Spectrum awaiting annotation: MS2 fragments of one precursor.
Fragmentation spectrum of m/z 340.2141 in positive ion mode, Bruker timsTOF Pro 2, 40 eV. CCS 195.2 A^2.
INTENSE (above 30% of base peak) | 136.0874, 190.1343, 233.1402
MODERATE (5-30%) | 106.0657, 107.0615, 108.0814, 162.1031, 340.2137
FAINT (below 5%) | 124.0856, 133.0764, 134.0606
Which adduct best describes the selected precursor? [M+H]+
Chemical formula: C19H25N5O
What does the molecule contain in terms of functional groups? amide, aniline nitrogen, pyridine, piperidine, pyrimidine
Write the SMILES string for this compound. CCc1cccc(C(=O)NC2CCN(c3cc(C)nc(C)n3)CC2)n1
What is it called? N-[1-(2,6-dimethylpyrimidin-4-yl)piperidin-4-yl]-6-ethylpyridine-2-carboxamide
